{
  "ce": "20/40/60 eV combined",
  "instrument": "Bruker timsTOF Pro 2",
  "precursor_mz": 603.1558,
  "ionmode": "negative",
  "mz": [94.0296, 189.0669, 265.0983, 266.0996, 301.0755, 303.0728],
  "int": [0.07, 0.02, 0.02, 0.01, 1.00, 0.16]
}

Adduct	[2M-H]-
Formula	C16H15ClN2O2
Smiles	c1(C(=O)N2CCCC2c2ccccc2Cl)cccc(=O)[nH]1
